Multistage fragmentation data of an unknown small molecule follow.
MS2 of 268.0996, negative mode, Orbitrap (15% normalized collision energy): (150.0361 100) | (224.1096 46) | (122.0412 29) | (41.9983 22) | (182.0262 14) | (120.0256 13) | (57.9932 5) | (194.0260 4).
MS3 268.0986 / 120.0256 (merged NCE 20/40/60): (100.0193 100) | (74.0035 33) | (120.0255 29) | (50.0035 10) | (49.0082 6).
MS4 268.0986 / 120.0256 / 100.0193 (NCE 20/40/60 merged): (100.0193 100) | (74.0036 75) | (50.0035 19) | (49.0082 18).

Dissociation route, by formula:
C13H15FNO4-, minus C6H12O4 gives C7H3FN-, minus FH gives C7H2N-
Which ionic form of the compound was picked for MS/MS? [M-H]-
What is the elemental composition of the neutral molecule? C13H16FNO4
Give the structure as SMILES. c1(C(NC(=O)OC(C)(C)C)C(=O)O)cccc(F)c1
What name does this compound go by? boc-(r)-2-amino-2-(3-fluorophenyl)acetic acid
